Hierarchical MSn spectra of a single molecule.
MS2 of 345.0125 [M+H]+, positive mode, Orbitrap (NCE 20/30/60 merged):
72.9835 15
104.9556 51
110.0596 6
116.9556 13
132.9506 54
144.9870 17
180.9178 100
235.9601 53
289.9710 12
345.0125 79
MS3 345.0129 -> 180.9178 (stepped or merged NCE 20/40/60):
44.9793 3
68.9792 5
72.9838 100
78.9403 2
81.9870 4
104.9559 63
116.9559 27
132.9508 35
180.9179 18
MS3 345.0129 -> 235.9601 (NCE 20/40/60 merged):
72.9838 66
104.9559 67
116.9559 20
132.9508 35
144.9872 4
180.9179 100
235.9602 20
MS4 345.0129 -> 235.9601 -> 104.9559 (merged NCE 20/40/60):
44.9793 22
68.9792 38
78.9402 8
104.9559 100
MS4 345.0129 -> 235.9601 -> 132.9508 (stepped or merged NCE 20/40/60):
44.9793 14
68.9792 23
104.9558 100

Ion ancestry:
C13H14ClN2O3S2+ -(C9H12N2O)-> C4H2ClO2S2+
C13H14ClN2O3S2+ -(C6H7NO)-> C7H7ClNO2S2+
formula	C13H13ClN2O3S2
smiles	Cc1cc(OC2CN(S(=O)(=O)c3ccc(Cl)s3)C2)ccn1
